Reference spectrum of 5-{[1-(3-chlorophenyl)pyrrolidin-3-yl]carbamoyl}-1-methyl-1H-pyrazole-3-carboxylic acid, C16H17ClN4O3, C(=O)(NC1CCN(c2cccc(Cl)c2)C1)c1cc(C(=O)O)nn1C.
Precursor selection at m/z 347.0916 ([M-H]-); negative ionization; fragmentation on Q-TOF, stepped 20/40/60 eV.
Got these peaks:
81.046:5 97.041:6 110.012:5 124.051:3 125.035:60 276.091:27 303.103:31 347.093:100
CCS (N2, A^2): 186.6
